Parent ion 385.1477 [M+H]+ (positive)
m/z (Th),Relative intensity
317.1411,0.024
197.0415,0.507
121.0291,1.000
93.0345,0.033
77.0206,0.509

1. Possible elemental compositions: C14H24Cl2F2N6 (-0.9 ppm), C20H18F2N4O2 (+1.7 ppm), C25H21ClN2 (+2.9 ppm), C16H29FO5S2 (-9.4 ppm); 126 CHNOPSFCl formulas within 10 ppm
2. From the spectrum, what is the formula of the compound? C20H18F2N4O2
3. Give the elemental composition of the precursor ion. C20H19F2N4O2+
4. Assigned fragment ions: 197.0415 C10H7F2O2+; 121.0291 C7H5O2+; 77.0206 C3H3F2+
5. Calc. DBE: 13
6. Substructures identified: amide, benzene ring
7. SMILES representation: CCc1n[nH]c(-c2ccccc2NC(=O)c2ccc(OC3CC3(F)F)cc2)n1
8. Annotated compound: 4-(2,2-difluorocyclopropoxy)-N-[2-(3-ethyl-1H-1,2,4-triazol-5-yl)phenyl]benzamide
9. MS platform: Bruker timsTOF Pro 2
10. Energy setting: 40 eV
11. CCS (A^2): 195.1
